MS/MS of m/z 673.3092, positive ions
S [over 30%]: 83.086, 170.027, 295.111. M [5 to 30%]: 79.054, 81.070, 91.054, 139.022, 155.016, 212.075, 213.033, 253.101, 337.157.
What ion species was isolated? [2M+H]+. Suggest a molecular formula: C17H24N2O3S. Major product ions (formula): 295.111 C14H19N2O3S+, 212.075 C10H14NO2S+, 170.027 C7H8NO2S+, 83.086 C6H11+, 79.054 C6H7+. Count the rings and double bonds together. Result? 7. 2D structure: CC(C)NS(=O)(=O)c1cccc(CNC(=O)CC2C=CCC2)c1. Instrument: Bruker timsTOF Pro 2. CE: 60 eV. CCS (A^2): 251.4.
